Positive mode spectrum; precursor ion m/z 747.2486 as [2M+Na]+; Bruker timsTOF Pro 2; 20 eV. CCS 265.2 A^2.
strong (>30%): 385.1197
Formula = C18H22N2O4S
